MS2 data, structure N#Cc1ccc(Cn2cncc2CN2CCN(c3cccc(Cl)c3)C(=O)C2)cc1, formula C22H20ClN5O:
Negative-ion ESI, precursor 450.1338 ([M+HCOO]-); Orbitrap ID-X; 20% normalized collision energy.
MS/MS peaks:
DOMINANT (over 30%):
404.1267
INTERMEDIATE (5 to 30%):
44.9977 / 196.0869
